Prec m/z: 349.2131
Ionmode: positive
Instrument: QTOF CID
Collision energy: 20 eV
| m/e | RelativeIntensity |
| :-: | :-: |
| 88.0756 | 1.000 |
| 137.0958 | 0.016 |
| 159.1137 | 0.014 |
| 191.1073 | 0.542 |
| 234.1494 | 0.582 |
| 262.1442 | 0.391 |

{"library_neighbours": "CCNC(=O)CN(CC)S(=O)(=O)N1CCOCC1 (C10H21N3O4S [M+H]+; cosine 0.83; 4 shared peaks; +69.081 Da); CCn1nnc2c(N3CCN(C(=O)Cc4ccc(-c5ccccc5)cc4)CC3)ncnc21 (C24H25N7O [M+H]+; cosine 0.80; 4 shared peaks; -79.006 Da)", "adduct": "[M+H]+", "formula": "C19H28N2O4", "precursor_ion": "C19H29N2O4+", "fragments": "234.1494 C14H20NO2+, 191.1073 C12H15O2+, 88.0756 C4H10NO+", "smiles": "Cc1cc(C)c(C)c(OCCC(=O)NC(C)C(=O)N2CCOCC2)c1"}
